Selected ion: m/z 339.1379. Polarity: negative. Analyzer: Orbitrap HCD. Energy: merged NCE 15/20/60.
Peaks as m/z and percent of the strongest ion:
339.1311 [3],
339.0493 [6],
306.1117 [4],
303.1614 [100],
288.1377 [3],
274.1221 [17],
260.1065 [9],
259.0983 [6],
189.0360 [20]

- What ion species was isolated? [M+Cl]-
- Neutral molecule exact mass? 304.1688
- Composition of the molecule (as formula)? C19H20N4
- Top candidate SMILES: CCCc1nc2c(C)cc(-c3nc4ccccc4n3C)cc2[nH]1
